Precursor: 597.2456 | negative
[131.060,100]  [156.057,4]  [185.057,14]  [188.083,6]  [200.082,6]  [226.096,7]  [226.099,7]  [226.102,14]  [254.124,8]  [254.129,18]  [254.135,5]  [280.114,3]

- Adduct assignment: [2M-H]-
- Proposed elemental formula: C16H17N3O3
- Which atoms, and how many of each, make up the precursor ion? C32H33N6O6-
- Substructures: carboxylic acid, amide, pyridine, imidazole
- Tentative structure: C1(C2CC2C(=O)O)CC1NC(=O)c1ccc2nc(C)cn2c1
- Which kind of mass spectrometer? Bruker timsTOF Pro 2
- CE: 60 eV
- Collision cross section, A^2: 236.1
